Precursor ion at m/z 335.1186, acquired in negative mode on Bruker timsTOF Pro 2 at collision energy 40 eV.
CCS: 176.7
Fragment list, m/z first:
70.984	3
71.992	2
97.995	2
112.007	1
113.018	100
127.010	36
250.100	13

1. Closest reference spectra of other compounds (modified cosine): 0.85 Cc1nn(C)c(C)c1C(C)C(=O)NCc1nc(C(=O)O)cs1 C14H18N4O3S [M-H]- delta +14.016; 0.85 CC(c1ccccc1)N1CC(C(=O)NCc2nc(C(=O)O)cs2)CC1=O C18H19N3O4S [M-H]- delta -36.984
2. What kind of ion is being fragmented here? [M-H]-
3. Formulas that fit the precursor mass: C13H14F2N8O (0.0 ppm), C15H20N4O3S (+0.8 ppm), C17H21ClN2O3 (+5.4 ppm), C15H20F4N2S (-7.3 ppm), C15H17FN4O4 (+7.4 ppm); 65 CHNOPSFCl formulas within 10 ppm
4. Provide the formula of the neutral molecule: C15H20N4O3S
5. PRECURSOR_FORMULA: C15H19N4O3S-
6. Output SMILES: O=C(NCc1nc(C(=O)O)cs1)C(C)Cc1c(C)nn(C)c1C
